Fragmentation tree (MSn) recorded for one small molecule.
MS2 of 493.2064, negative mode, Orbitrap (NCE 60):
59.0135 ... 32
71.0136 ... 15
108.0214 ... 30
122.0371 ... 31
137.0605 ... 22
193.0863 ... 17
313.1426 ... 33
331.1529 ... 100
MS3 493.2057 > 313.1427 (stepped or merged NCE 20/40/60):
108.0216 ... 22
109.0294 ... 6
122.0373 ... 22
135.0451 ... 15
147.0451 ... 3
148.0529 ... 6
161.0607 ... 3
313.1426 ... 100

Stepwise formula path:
C25H33O10- -(C6H12O6)-> C19H21O4-
Question: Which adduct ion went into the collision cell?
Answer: [M-H]-
Question: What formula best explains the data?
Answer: C25H34O10
Question: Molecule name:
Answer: Rubranoside A
Question: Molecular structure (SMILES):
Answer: OCC1OC(OC(CCCCc2ccc(O)c(O)c2)CCc2ccc(O)c(O)c2)C(O)C(O)C1O
Question: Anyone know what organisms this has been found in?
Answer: Alnus hirsuta, Alnus firma, Alnus rubra and 1 more
